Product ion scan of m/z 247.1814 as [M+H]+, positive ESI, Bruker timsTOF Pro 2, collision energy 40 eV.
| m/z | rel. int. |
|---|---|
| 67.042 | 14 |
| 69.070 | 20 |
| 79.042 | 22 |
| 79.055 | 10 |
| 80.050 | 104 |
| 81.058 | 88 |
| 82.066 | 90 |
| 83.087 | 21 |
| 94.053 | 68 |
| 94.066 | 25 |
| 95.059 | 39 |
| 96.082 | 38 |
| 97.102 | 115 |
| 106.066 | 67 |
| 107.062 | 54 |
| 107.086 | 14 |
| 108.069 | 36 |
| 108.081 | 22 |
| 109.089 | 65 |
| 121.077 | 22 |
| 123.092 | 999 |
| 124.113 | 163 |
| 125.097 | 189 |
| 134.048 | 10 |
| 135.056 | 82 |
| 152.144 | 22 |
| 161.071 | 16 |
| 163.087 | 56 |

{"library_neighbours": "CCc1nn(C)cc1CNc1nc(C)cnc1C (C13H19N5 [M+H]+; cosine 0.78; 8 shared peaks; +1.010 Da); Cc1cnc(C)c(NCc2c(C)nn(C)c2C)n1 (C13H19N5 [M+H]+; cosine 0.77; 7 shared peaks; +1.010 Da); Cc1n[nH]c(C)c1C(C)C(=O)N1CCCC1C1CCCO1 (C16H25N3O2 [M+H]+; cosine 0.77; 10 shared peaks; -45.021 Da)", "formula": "C15H22N2O", "fragments": "135.056 C7H7N2O+; 125.097 C8H13O+; 124.113 C8H14N+; 123.092 C7H11N2+; 106.066 C7H8N+; 97.102 C7H13+; 94.053 C5H6N2+; 80.050 C5H6N+", "smiles": "O=C(C1C(C)(C)C1(C)C)N(CC)c1cccnc1", "name": "N-ethyl-2,2,3,3-tetramethyl-N-(pyridin-3-yl)cyclopropane-1-carboxamide"}
